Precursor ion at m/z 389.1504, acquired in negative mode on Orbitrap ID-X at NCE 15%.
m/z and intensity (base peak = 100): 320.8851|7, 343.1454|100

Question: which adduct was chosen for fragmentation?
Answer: [M+HCOO]-
Question: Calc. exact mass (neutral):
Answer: 344.1525
Question: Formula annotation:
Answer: C22H20N2O2
Question: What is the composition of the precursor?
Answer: C23H21N2O4-
Question: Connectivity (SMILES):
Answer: Cc1ccc(C(=O)Nc2cccc(NC(=O)c3ccc(C)cc3)c2)cc1
